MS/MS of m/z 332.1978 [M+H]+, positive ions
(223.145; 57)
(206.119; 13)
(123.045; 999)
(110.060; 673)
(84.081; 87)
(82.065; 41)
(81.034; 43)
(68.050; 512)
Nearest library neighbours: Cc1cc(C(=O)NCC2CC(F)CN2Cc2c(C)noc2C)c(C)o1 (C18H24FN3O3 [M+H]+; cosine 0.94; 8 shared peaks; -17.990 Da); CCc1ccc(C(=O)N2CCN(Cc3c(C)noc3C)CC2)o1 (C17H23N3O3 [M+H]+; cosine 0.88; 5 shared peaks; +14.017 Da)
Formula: C18H25N3O3
Fragment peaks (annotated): 223.145 C12H19N2O2+; 123.045 C7H7O2+; 110.060 C6H8NO+; 84.081 C5H10N+; 82.065 C5H8N+; 81.034 C5H5O+; 68.050 C4H6N+
Which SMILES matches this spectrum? c1c(C)oc(C)c1C(=O)NC1CCN(Cc2c(C)noc2C)CC1
Instrument: Bruker timsTOF Pro 2
Energy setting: 40 eV
Collision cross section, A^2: 181.9
